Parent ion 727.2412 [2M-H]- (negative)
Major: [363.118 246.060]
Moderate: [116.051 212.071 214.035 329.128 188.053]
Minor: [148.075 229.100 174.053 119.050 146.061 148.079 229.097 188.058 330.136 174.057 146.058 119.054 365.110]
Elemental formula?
C21H20N2O2S
Please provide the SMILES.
O=C(Cc1csc(Cc2ccccc2)n1)N1CCc2ccc(O)cc2C1
Instrument:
Bruker timsTOF Pro 2
Which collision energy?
60 eV
CCS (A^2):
264.0
